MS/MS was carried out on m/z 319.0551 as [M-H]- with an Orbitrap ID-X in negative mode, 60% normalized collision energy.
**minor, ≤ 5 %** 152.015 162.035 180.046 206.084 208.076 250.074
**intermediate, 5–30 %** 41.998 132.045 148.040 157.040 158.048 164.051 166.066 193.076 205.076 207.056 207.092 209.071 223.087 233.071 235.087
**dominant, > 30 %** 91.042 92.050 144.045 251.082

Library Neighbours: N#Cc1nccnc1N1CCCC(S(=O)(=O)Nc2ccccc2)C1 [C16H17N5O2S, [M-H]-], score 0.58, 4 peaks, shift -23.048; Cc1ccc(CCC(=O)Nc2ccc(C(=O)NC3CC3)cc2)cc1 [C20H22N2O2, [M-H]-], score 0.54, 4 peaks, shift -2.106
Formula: C15H13FN2O3S
Fragments: 144.045 C9H6NO-; 132.045 C8H6NO-; 92.050 C6H6N-; 91.042 C6H5N-; 41.998 CNO-
Diagnostic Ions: 41.998 = cyanate
Smiles: O=C1CCc2cc(S(=O)(=O)Nc3ccccc3)c(F)cc2N1
